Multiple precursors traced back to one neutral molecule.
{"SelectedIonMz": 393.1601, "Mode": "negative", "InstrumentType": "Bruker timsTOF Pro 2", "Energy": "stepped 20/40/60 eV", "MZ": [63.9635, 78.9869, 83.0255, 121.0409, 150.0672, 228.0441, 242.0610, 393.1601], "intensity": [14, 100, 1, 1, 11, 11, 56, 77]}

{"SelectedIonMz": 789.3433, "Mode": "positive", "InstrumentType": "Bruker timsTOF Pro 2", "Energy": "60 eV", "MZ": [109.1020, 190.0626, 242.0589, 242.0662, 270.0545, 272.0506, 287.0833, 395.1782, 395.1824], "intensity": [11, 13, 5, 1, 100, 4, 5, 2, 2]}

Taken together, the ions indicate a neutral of 394.1674 from 393.1601 as [M-H]-; 394.1680 from 789.3433 as [2M+H]+.
Which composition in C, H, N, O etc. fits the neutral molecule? C18H26N4O4S. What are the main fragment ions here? from the [M-H]- precursor, 228.0441 C8H10N3O3S-, 150.0672 C7H8N3O-, 78.9869 CH3O2S-, 63.9635 O2S-. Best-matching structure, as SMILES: CS(=O)(=O)N1CCc2c(ncn(CC(=O)NCCC3=CCCCC3)c2=O)C1.
